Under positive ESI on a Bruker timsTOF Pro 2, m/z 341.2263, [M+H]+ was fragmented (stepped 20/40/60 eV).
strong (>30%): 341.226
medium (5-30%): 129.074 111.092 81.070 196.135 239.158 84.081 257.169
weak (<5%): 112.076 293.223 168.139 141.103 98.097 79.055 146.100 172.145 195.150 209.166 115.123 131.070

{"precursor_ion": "C18H33N2O2S+", "fragments": "239.158 C13H23N2S+; 196.135 C11H18NO2+; 129.074 C7H13S+; 111.092 C6H11N2+; 81.070 C6H9+", "formula": "C18H32N2O2S", "groups": "amide; thioether; piperidine", "smiles": "CSC1CCCC(NC(=O)C2CCCN(C(=O)C(C)(C)C)C2)C1"}
